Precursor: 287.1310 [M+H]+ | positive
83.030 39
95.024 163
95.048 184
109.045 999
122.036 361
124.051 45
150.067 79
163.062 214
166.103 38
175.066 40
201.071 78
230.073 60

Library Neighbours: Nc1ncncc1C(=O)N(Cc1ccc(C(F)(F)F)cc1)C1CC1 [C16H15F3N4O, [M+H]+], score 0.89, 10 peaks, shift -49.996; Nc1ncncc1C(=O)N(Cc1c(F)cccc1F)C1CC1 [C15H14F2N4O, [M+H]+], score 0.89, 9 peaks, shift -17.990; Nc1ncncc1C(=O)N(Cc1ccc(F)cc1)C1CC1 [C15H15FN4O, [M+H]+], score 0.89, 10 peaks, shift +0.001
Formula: C15H15FN4O
Smiles: Fc1cccc(CN(C(=O)c2cncnc2N)C2CC2)c1
Instrument: Bruker timsTOF Pro 2
Collision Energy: 40 eV
Ccs: 167.4
